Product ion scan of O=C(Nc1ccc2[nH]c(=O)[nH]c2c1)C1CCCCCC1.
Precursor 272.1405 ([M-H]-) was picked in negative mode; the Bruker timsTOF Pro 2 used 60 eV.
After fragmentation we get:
| m/z | rel. int. | ion |
|---|---|---|
| 91.0304 | 25 |  |
| 118.0418 | 51 | C6H4N3- |
| 132.0329 | 43 | C7H4N2O- |
| 133.0400 | 32 | C7H5N2O- |
| 146.0354 | 27 | C7H4N3O- |
| 147.0437 | 999 |  |
| 158.0344 | 23 | C8H4N3O- |
| 174.0306 | 103 | C8H4N3O2- |
Collision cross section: 171.1
